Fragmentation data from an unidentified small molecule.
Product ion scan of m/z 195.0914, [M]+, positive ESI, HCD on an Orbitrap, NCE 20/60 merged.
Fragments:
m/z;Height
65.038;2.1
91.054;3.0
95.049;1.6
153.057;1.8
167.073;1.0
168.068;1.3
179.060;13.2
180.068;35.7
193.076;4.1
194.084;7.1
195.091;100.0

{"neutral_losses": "CH3 (a methyl radical) to 180.068", "formula": "C13H11N2+", "smiles": "C[n+]1c2ccccc2nc2ccccc21", "name": "5-methylphenazin-5-ium"}
